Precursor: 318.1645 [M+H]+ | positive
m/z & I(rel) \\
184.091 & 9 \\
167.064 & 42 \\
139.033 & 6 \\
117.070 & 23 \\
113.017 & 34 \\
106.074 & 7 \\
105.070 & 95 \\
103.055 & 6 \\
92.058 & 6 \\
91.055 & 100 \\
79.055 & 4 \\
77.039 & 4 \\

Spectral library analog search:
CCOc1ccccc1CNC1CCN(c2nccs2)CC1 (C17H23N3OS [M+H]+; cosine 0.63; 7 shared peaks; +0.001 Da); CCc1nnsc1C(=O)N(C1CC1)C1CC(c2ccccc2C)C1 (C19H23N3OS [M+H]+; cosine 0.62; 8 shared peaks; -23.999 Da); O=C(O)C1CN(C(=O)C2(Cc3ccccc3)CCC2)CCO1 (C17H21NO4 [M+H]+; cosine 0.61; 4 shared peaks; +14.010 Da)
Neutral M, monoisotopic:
317.1562
Possible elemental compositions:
C9H25ClFN7S (+2.4 ppm), C11H22F3N3O4 (+3.1 ppm), C17H23N3OS (+3.3 ppm); 31 CHNOPSFCl formulas within 10 ppm
Which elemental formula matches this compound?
C17H23N3OS
Annotated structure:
OCCC(NC1CCN(c2nccs2)CC1)c1ccccc1
Which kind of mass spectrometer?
Bruker timsTOF Pro 2
CE:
40 eV
